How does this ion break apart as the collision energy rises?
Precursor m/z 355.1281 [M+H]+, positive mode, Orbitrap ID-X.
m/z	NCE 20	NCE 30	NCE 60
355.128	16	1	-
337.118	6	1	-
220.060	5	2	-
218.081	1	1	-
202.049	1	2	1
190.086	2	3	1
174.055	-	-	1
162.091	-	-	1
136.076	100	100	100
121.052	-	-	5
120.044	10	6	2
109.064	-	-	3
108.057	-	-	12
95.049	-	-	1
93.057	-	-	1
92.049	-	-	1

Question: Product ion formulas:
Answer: 136.076 C8H10NO+, 108.057 C7H8O+
Question: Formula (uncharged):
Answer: C19H18N2O5
Question: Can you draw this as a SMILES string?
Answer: COc1cccc(N2CC(C(=O)Nc3cccc(C(=O)O)c3)CC2=O)c1
Question: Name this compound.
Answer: 3-({[1-(3-methoxyphenyl)-5-oxo-3-pyrrolidinyl]carbonyl}amino)benzoic acid
